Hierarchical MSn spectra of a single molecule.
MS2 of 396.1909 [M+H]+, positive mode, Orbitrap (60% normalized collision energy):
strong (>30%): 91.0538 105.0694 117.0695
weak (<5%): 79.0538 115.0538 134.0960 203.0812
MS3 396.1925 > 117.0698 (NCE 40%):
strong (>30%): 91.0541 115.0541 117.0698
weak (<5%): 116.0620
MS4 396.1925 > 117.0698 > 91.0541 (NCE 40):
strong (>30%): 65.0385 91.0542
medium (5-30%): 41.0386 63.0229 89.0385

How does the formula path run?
C22H26N3O4+ -(C13H17N3O4)-> C9H9+ -(C2H2)-> C7H7+
Question: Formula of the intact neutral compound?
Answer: C22H25N3O4
Question: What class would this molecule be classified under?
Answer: Organoheterocyclic compounds / Azolidines
Question: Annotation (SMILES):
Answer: O=C1NC(CC(=O)NC(CO)Cc2ccccc2)C(=O)N1CCc1ccccc1
